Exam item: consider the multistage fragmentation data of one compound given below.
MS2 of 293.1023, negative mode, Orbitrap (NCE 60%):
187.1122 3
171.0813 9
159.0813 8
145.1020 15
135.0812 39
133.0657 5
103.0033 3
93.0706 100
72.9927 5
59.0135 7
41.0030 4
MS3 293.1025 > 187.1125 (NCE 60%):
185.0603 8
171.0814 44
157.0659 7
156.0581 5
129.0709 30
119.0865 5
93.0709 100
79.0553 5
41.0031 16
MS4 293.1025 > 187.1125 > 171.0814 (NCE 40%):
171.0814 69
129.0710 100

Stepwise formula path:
C15H17O6- -(C2H2O5)-> C13H15O- -(CH4)-> C12H11O-
Ionized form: [M-H]-
Formula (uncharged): C15H18O6
Structural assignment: CC1=CC23C(COC(=O)C2(O)CO)C(C(=O)O)=CC3C1C
Putative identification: Pentalenolactone O
